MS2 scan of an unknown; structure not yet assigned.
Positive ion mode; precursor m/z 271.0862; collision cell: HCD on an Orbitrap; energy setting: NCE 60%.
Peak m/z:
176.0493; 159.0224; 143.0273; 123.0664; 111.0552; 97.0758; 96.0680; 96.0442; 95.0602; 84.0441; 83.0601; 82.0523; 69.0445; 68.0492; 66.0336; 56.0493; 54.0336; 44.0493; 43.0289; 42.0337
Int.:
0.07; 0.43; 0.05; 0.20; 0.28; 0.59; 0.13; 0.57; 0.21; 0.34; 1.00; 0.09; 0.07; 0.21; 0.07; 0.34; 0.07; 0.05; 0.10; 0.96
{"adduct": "[M+H]+", "formula": "C10H14N4O3S", "smiles": "Cc1nn(C)cc1S(=O)(=O)NCc1ocnc1C"}
